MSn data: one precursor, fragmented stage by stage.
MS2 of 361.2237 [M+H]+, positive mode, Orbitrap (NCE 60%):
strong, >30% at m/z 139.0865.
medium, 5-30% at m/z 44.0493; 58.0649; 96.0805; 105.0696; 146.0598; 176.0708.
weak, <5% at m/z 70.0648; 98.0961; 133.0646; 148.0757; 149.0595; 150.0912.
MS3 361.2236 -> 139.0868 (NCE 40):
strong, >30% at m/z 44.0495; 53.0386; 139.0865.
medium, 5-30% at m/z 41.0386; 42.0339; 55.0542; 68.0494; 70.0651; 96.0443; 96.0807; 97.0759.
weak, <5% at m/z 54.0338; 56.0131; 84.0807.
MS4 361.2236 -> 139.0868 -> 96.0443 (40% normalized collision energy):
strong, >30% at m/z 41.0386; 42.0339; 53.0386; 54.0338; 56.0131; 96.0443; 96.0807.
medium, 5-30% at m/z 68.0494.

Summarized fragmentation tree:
C19H29N4O3+ -(C12H18N2O2)-> C7H11N2O+ -(C2H5N)-> C5H6NO+
Question: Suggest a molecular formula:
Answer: C19H28N4O3
Question: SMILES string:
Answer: COc1cccc2c1CN(C(=O)NC1CCN(CC(=O)N(C)C)CC1)C2
